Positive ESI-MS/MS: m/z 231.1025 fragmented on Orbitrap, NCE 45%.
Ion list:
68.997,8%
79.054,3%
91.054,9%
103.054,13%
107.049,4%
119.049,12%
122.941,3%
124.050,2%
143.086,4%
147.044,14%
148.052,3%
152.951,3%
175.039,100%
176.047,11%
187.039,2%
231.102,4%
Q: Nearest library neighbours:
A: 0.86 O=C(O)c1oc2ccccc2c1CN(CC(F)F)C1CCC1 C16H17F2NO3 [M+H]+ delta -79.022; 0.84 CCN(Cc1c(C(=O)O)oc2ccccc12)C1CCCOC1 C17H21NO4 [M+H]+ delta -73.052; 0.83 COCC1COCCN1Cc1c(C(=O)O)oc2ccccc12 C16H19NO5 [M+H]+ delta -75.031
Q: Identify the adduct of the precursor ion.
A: [M+H]+
Q: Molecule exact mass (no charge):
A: 230.0943
Q: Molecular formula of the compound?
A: C14H14O3
Q: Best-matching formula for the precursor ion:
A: C14H15O3+
Q: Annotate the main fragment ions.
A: 176.047 C10H8O3+, 175.039 C10H7O3+, 147.044 C9H7O2+, 119.049 C8H7O+, 103.054 C8H7+, 91.054 C7H7+
Q: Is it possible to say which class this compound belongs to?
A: Coumarins and derivatives / Hydroxycoumarins
Q: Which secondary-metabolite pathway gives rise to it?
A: Shikimates and Phenylpropanoids; Coumarins; Simple coumarins
Q: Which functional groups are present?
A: phenol, benzene ring, prenyl
Q: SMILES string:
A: c1cc(=O)oc2cc(O)c(CC=C(C)C)cc12
Q: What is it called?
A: Demethylsuberosin
Q: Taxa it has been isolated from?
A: Angelica gigas, Brosimum rubescens, Citrus sulcata and others
